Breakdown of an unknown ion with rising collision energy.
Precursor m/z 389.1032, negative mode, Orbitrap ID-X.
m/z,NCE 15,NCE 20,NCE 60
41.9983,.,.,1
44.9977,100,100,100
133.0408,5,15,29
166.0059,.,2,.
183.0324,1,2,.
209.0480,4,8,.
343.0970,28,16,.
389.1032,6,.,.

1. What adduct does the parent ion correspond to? [M+HCOO]-
2. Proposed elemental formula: C17H17ClN4O2
3. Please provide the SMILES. O=C(NCCn1cc(-c2ccoc2)cn1)NCc1ccc(Cl)cc1
